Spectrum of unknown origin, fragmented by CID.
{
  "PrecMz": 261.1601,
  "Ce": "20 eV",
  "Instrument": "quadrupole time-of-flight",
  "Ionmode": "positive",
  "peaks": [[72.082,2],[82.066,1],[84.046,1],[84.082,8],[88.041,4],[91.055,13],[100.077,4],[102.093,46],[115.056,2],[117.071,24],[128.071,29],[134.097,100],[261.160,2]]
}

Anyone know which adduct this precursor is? [M+H]+
So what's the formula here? C15H20N2O2
Give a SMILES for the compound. N(CCO)(C(=O)NC1CC1c1ccccc1)C1CC1
